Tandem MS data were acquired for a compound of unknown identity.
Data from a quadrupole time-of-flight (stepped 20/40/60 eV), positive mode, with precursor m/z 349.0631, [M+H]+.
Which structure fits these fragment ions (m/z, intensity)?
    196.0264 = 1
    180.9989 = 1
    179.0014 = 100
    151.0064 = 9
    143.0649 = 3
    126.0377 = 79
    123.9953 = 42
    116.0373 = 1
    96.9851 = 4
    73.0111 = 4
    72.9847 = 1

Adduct [M+H]+ -> M = 349.0631 - 1.0073 = 348.0558 Da
Searched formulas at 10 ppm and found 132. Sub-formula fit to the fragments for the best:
C13H13N6O2PS 0.0 ppm, 100%
C14H13ClN6OS -0.5 ppm, 100%
C11H16N4O5S2 -1.1 ppm, 100%
C14H13ClN6OS and C11H16N4O5S2 explain the fragments about equally well. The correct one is C14H13ClN6OS (-0.5 ppm, RDBE 11).
Fragment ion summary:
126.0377 C6H8NS+, loss of C8H6ClN5O
123.9953 C6H3ClN+, loss of C8H11N5OS
Candidate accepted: Cc1csc(C(C)NC(=O)c2ccc(-n3cnnn3)cc2Cl)n1, C14H13ClN6OS.
